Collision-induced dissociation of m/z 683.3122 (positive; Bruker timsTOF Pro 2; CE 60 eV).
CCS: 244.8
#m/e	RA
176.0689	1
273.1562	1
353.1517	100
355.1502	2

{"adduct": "[2M+Na]+", "neutral_mass": "330.1613", "formula": "C15H26N2O4S", "smiles": "C(C1CCCN(C(=O)CN2CCCCCC2=O)C1)S(C)(=O)=O", "name": "1-{2-[3-(methanesulfonylmethyl)piperidin-1-yl]-2-oxoethyl}azepan-2-one"}
